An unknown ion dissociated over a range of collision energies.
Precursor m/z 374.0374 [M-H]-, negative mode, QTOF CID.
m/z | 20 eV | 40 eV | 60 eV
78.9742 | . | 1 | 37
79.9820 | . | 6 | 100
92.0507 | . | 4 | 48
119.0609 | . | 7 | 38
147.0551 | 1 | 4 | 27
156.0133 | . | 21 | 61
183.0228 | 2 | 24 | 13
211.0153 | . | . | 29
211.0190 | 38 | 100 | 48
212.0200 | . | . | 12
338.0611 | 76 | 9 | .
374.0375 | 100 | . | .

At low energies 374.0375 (C17H13ClN3O3S-) dominates the spectrum; 79.9820 (H2NO2S-) does so at high energies.
- Fragment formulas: 338.0611 C17H12N3O3S-, 183.0228 C7H7N2O2S-, 156.0133 C6H6NO2S-, 79.9820 H2NO2S-, 78.9742 HNO2S-
- Molecular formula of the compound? C17H14ClN3O3S
- Structure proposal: NS(=O)(=O)c1cccc(CNC(=O)c2cc(Cl)c3ccccc3n2)c1
